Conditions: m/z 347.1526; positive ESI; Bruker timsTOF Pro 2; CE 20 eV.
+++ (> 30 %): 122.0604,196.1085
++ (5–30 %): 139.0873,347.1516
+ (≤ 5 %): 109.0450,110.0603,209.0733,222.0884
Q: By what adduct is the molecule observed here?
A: [M+H]+
Q: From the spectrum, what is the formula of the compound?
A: C17H19FN4O3
Q: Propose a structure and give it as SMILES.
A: COc1ccc(CNC(=O)CNC(=O)NCc2ccc(F)cc2)cn1
